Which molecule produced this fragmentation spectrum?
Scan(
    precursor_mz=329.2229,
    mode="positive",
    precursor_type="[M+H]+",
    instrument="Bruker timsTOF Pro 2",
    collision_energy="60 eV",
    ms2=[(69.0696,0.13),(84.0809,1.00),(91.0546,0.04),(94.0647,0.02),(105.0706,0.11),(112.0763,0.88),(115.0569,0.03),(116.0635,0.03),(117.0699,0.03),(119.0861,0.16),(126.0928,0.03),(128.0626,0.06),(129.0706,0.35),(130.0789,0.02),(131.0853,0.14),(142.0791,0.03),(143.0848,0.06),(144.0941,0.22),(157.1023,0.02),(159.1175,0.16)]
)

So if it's [M+H]+, the molecule itself is 329.2229 - 1.0073 = 328.2156 Da.
19 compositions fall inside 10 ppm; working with C20H28N2O2 (+1.7 ppm; RDBE 8).
Working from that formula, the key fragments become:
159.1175 C12H15+, loss of C8H14N2O2
144.0941 C11H12+, loss of C9H17N2O2
131.0853 C10H11+, loss of C10H18N2O2
129.0706 C10H9+, loss of C10H20N2O2
119.0861 C9H11+, loss of C11H18N2O2
112.0763 C6H10NO+, loss of C14H19NO
105.0706 C8H9+, loss of C12H20N2O2
84.0809 C5H10N+, loss of C15H19NO2; tetrahydropyridinium (piperidine type)
69.0696 C5H9+, loss of C15H20N2O2
The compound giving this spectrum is 1-{3-[2-(3,4-dimethylphenyl)pyrrolidine-1-carbonyl]piperidin-1-yl}ethan-1-one, C20H28N2O2, SMILES CC(=O)N1CCCC(C(=O)N2CCCC2c2ccc(C)c(C)c2)C1.
Heads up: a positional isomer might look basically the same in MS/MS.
